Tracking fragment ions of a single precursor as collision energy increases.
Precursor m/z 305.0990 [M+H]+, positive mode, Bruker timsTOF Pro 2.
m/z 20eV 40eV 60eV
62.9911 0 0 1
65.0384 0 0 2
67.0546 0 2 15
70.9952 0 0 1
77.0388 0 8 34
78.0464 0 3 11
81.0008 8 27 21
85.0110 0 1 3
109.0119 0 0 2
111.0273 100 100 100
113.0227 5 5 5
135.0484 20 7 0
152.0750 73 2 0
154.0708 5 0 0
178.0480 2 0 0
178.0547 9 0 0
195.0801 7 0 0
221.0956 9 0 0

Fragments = 152.0750 C5H14NO2S+; 135.0484 C5H11O2S+; 111.0273 C6H7S+; 81.0008 CH5O2S+
Formula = C12H20N2O3S2
Smiles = CC(CCS(C)(=O)=O)NC(=O)NC(C)c1cccs1
